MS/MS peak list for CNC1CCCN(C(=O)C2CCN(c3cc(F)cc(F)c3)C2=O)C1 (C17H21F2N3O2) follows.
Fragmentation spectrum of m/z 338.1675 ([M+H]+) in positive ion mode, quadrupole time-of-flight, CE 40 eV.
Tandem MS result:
large (>30%): 84.081 [C5H10N+]; 224.053 [C11H8F2NO2+]
medium (5-30%): 196.058 [C10H8F2NO+]; 115.124 [C6H15N2+]; 307.126 [C16H17F2N2O2+]; 168.062 [C9H8F2N+]
small (<5%): 253.079 [C12H11F2N2O2+]; 237.084 [C12H11F2N2O+]
CCS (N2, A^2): 177.3
